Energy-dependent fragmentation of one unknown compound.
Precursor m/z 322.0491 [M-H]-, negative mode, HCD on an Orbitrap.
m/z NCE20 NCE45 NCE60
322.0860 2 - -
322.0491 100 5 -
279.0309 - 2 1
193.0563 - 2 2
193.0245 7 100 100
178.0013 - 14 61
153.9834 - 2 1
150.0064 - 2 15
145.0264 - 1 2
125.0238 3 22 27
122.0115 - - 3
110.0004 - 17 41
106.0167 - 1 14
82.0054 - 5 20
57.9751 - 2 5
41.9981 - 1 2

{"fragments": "125.0238 C6H5O3-", "formula": "C13H13N3O5S", "smiles": "COc1coc(C(=O)Nc2nnc(C3CCCO3)s2)cc1=O", "name": "5-methoxy-4-oxo-N-(5-tetrahydro-2-furanyl-1,3,4-thiadiazol-2-yl)-4H-pyran-2-carboxamide"}
